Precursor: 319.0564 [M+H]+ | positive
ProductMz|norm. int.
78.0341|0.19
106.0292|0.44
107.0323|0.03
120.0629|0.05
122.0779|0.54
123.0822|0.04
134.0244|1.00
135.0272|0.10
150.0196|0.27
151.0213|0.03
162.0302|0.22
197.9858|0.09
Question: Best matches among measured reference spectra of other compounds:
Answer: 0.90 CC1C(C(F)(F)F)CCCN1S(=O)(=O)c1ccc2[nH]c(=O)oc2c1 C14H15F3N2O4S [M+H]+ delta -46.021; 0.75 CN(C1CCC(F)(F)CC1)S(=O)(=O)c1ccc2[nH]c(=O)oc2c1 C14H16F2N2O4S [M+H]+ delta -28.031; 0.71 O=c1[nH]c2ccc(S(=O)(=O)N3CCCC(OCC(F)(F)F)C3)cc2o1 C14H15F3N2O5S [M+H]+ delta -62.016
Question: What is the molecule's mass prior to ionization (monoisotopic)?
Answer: 318.0486
Question: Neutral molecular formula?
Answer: C12H12F2N2O4S
Question: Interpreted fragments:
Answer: 197.9858 C7H4NO4S+, 122.0779 C5H10F2N+, 120.0629 C5H8F2N+, 106.0292 C6H4NO+, 78.0341 C5H4N+
Question: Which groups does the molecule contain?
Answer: sulfonamide, benzene ring, pyrrolidine
Question: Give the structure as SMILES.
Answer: O=c1[nH]c2ccc(S(=O)(=O)N3CCCC3C(F)F)cc2o1
Question: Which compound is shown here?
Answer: 6-{[(2R)-2-(difluoromethyl)pyrrolidin-1-yl]sulfonyl}-2,3-dihydro-1,3-benzoxazol-2-one
Question: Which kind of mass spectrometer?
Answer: Bruker timsTOF Pro 2
Question: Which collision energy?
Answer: 40 eV
Question: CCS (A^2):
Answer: 162.8
